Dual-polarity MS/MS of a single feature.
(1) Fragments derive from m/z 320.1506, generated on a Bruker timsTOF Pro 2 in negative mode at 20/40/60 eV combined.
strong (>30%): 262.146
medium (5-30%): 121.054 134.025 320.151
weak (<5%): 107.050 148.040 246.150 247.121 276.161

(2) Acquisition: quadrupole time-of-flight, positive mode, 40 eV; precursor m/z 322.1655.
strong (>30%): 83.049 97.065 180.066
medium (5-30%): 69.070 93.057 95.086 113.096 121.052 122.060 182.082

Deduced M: 321.1579 from 320.1506 as [M-H]-, 321.1582 from 322.1655 as [M+H]+.
Formula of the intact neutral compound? C17H23NO5. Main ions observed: from the [M+H]+ precursor, 182.082 C9H12NO3+, 180.066 C9H10NO3+, 97.065 C6H9O+, 95.086 C7H11+, 83.049 C5H7O+. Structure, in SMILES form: C1COCCC1C(C)C(=O)Nc1ccc(OCC(=O)O)cc1C.
